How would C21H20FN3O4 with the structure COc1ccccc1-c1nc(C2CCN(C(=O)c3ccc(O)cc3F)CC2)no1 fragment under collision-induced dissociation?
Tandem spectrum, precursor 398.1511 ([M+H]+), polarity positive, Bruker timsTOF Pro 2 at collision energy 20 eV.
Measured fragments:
109.077 3, 135.045 42, 139.020 13, 247.088 2, 260.140 100, 398.152 53
